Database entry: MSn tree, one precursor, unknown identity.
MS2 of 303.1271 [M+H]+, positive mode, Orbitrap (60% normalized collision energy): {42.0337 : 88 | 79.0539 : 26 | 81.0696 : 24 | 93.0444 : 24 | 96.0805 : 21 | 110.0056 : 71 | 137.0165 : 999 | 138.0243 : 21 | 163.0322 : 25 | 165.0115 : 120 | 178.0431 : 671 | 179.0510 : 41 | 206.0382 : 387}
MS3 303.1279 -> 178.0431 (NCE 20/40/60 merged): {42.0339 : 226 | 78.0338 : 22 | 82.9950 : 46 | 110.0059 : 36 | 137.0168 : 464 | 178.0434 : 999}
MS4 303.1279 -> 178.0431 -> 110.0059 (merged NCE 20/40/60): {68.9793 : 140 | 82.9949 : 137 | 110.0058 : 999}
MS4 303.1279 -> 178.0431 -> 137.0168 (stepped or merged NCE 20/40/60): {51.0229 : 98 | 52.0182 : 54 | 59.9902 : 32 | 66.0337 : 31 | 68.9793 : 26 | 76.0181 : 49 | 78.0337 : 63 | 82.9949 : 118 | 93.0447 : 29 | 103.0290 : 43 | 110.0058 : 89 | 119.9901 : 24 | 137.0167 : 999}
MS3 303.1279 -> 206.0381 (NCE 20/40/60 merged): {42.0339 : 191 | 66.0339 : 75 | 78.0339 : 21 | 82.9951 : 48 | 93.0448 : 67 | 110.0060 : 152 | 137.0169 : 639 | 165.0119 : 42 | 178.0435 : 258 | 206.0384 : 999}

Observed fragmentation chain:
C15H19N4OS+ -(C7H11NO)-> C8H8N3S+ -(C2H3N)-> C6H5N2S+
C15H19N4OS+ -(C6H11N)-> C9H8N3OS+
1. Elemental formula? C15H18N4OS
2. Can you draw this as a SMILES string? N1(C(=O)c2sc3nc(C)nc(N)c3c2C)CCCC2CC21
